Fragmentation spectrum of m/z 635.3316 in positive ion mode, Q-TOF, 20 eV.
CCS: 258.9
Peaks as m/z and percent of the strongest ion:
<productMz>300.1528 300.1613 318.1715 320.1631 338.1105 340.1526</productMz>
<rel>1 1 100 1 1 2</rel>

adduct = [2M+H]+
formula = C18H23NO4
smiles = C(=O)(NC1CC(C)(c2ccccc2)C1)C1=CC(O)C(O)C(O)C1
name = (3R,4S,5R)-3,4,5-trihydroxy-N-(3-methyl-3-phenylcyclobutyl)cyclohex-1-ene-1-carboxamide
